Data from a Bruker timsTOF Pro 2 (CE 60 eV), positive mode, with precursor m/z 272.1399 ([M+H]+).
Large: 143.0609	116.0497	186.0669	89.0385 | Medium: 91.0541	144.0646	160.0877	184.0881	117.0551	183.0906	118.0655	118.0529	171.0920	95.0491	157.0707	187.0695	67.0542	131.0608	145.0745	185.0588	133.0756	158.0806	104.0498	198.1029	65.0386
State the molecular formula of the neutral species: C15H17N3O2. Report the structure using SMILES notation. Cc1ccc2ncnc(NC3CCCC3C(=O)O)c2c1.
